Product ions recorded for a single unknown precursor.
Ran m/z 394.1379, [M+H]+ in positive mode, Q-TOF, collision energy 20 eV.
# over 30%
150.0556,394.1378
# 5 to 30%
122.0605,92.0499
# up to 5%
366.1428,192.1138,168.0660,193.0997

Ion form [M+H]+; neutral M computed as 394.1379 - 1.0073 = 393.1306.
Formula: C19H18F3N3O3, +1.5 ppm, RDBE 11 (one of 139 candidates at 10 ppm).
Fragment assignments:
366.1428 C18H19F3N3O2+, loss of carbon monoxide (CO)
122.0605 C7H8NO+, loss of C12H11F3N2O2
92.0499 C6H6N+, loss of C13H13F3N2O3
Fragment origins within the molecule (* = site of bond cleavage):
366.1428 *NCCN(C(=O)c1ncc(C)cc1OC)C(*)c1ccc(C(F)(F)F)cc1
122.0605 *c1ncc(C)cc1OC
92.0499 *c1cc(C)cnc1*
Spectrum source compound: C1(=O)NCCN(C(=O)c2ncc(C)cc2OC)C1c1ccc(C(F)(F)F)cc1, C19H18F3N3O3.
